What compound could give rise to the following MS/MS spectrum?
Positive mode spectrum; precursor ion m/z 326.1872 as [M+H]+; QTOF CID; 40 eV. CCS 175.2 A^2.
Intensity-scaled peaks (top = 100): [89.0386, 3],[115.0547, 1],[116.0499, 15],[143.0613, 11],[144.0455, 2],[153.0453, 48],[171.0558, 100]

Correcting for [M+H]+, the parent compound comes out at 326.1872 - 1.0073 = 325.1799 Da.
Neutral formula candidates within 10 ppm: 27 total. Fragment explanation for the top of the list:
C19H23N3O2 +2.8 ppm, 92%
C9H21F2N9O2 +4.0 ppm, 83%
C14H24ClN7 +5.4 ppm, 12%
C24H23N -9.6 ppm, 11%
C19H23N3O2 (+2.8 ppm, RDBE 10) gives the best fit to the product ions.
Fragment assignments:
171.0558 C10H7N2O+, loss of C9H17NO
153.0453 C10H5N2+, loss of C9H19NO2
143.0613 C9H7N2+, loss of C10H17NO2
116.0499 C8H6N+, loss of C11H18N2O2
These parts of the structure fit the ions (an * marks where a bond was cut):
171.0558 *C(=O)c1ccccc1-c1cn[nH]c1
143.0613 *c1ccccc1-c1cn[nH]c1
It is 6-cyclobutyl-4-[2-(1H-pyrazol-4-yl)benzoyl]-1,4-oxazepane, C19H23N3O2; SMILES string O=C(c1ccccc1-c1cn[nH]c1)N1CCOCC(C2CCC2)C1.
